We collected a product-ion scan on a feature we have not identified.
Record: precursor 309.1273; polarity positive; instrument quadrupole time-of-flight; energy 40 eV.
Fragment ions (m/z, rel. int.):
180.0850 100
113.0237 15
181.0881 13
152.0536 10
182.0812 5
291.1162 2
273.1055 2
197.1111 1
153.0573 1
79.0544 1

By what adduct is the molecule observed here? [M+H]+
Predicted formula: C15H20N2O3S
Any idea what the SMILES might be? O=C(O)C1CC1C(=O)NCCCc1nc2c(s1)CCCC2
